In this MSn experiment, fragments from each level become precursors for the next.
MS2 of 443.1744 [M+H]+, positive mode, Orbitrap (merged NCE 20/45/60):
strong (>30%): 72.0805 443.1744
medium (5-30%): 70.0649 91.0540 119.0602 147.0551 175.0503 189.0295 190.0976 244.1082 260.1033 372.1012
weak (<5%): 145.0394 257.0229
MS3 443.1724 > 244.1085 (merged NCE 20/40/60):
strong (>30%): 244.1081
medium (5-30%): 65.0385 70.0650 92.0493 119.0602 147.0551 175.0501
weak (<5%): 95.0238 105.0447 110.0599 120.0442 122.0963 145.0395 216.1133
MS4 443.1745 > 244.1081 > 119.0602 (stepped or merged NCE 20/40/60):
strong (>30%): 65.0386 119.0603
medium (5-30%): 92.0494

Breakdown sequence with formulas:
C22H27N4O4S+ -(C9H13NO2S)-> C13H14N3O2+ -(C6H7NO2)-> C7H7N2+
{"formula": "C22H26N4O4S", "smiles": "Cc1oc(-c2[nH]ncc2C(=O)N2CCCC2)cc1S(=O)(=O)NCCCc1ccccc1", "name": "2-METHYL-N-(3-PHENYLPROPYL)-5-[4-(PYRROLIDINE-1-CARBONYL)-1H-PYRAZOL-5-YL]FURAN-3-SULFONAMIDE"}
